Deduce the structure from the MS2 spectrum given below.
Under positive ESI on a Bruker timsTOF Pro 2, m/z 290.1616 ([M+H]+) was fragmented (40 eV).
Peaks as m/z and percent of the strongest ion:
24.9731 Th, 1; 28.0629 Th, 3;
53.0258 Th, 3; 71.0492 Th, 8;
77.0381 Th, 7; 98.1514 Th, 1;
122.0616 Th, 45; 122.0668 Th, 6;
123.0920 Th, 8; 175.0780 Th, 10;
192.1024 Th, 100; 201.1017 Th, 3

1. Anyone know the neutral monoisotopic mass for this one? 289.1539
2. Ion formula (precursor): C14H20N5O2+
3. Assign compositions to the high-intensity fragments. 192.1024 C11H14NO2+; 123.0920 C7H11N2+; 122.0616 C7H8NO+; 77.0381 C6H5+; 71.0492 C4H7O+
4. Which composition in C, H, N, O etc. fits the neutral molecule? C14H19N5O2
5. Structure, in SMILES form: Cc1cc(C(=O)NCc2nnc[nH]2)c(C)n1C1CCOC1
